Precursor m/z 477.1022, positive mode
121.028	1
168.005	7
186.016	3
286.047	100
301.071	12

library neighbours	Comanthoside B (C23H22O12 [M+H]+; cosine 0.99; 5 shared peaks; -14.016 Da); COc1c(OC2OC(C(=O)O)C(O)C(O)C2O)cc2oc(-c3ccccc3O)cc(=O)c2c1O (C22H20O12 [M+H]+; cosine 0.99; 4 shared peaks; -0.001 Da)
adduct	[M+H]+
formula	C22H20O12
rdbe	13
class	Phenylpropanoids and polyketides > Flavonoids > Flavonoid glycosides
smiles	COc1c(OC2OC(C(=O)O)C(O)C(O)C2O)cc2oc(-c3ccc(O)cc3)cc(=O)c2c1O
name	6-O-Methylscutellarin
instrument	Orbitrap ID-X
collision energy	NCE 60
